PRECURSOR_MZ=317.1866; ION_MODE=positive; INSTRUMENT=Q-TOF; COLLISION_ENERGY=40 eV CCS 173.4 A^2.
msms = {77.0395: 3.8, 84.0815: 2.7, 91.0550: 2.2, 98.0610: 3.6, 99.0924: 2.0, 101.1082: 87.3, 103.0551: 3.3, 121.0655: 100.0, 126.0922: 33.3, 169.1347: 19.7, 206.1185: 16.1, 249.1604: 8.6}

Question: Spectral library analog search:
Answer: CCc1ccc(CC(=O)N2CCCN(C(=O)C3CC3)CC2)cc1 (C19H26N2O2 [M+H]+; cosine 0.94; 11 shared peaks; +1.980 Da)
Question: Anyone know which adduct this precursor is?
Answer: [M+H]+
Question: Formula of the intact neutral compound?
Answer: C18H24N2O3
Question: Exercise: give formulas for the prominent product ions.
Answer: 206.1185 C12H16NO2+, 169.1347 C9H17N2O+, 126.0922 C7H12NO+, 121.0655 C8H9O+, 101.1082 C5H13N2+
Question: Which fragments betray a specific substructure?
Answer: 91.0550 = benzyl/tropylium, 77.0395 = phenyl
Question: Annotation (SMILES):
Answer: Cc1ccc(CC(=O)N2CCCN(C(=O)C3CC3)CC2)cc1O
